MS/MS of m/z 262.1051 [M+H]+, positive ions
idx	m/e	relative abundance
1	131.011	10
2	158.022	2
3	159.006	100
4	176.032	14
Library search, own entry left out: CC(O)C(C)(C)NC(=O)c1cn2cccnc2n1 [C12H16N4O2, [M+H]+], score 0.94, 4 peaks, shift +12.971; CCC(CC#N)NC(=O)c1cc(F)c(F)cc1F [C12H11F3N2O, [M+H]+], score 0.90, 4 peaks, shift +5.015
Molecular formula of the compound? C12H14F3NO2
Proposed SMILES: CCC(C)(CO)NC(=O)c1cc(F)c(F)cc1F
Instrument: Bruker timsTOF Pro 2
Which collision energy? 40 eV
CCS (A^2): 151.6
